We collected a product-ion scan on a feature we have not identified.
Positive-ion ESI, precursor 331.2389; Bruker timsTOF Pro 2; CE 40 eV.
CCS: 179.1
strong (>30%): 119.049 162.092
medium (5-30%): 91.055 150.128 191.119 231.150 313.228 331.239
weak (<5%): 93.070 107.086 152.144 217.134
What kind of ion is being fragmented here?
[M+H]+
Neutral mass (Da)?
330.2307
Precursor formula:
C20H31N2O2+
Fragmentation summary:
313.228 C20H29N2O+; 231.150 C14H19N2O+; 191.119 C11H15N2O+; 162.092 C10H12NO+; 150.128 C10H16N+; 119.049 C8H7O+; 91.055 C7H7+
Annotate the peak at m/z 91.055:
C7H7+
Which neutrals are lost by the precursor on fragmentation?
H2O (water) to 313.228
Key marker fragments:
91.055 = benzyl/tropylium
Molecular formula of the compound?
C20H30N2O2
Anyone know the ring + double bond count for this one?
7
Functional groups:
amide; alcohol; tertiary amine; benzene ring; pyrrolidine
What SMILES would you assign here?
CN(C)C(=O)c1cccc(CN2CCCC2C2CCCCC2O)c1
Compound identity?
3-{[2-(2-hydroxycyclohexyl)pyrrolidin-1-yl]methyl}-N,N-dimethylbenzamide
